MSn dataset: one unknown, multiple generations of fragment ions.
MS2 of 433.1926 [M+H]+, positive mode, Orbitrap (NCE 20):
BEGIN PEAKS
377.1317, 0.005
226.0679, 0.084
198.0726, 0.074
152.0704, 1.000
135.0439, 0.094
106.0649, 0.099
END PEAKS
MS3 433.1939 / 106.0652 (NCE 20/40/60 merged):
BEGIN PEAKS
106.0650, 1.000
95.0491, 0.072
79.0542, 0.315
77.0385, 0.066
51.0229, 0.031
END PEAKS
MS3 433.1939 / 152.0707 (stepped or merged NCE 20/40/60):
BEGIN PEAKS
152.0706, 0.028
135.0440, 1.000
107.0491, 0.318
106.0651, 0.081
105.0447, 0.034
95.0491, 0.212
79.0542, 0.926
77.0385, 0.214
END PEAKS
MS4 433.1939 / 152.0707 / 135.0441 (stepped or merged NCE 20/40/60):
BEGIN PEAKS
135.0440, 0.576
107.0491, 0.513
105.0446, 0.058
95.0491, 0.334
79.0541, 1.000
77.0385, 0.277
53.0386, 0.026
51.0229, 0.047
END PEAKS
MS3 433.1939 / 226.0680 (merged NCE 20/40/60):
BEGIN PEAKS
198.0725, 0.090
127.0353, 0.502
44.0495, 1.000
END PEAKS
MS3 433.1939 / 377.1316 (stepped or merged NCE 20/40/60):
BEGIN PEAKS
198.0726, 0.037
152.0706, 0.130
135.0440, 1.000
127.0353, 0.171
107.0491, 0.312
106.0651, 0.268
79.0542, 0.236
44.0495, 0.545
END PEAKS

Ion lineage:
C23H27F2N2O4+, minus C16H19F2NO4 gives C7H8N+
C23H27F2N2O4+, minus C15H17F2NO2 gives C8H10NO2+, minus H3N gives C8H7O2+
C23H27F2N2O4+, minus C12H17NO2 gives C11H10F2NO2+
C23H27F2N2O4+, minus C4H8 gives C19H19F2N2O4+
Identify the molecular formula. C23H26F2N2O4. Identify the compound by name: dapt. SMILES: CC(NC(=O)Cc1cc(F)cc(F)c1)C(=O)NC(C(=O)OC(C)(C)C)c1ccccc1.
